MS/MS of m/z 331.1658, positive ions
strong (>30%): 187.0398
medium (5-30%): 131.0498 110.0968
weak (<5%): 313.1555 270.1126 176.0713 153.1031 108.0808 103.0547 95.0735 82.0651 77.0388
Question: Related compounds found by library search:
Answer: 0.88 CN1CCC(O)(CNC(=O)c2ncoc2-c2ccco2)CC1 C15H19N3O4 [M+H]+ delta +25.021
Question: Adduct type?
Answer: [M+H]+
Question: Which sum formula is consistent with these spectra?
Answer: C18H22N2O4
Question: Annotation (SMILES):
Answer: CN1CCC(O)(CNC(=O)c2ccc(Oc3ccccc3)o2)CC1
Question: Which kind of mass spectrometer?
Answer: Bruker timsTOF Pro 2
Question: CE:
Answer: 40 eV
Question: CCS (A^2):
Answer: 187.9
